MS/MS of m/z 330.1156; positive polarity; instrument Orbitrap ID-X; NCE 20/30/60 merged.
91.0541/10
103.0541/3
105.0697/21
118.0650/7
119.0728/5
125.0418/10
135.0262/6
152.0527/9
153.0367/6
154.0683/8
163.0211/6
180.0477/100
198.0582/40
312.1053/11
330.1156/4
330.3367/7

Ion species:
[M+H]+
What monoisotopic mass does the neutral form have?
329.1086
Assigned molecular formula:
C18H19NO3S
MS2 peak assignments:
312.1053 C18H18NO2S+, 198.0582 C9H12NO2S+, 180.0477 C9H10NOS+, 154.0683 C8H12NS+, 152.0527 C8H10NS+, 125.0418 C7H9S+, 105.0697 C8H9+, 91.0541 C7H7+
What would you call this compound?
2-[(3-phenylpropanoyl)amino]-4,5,6,7-tetrahydro-1-benzothiophene-3-carboxylic acid
Elucidated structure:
O=C(CCc1ccccc1)Nc1sc2c(c1C(=O)O)CCCC2
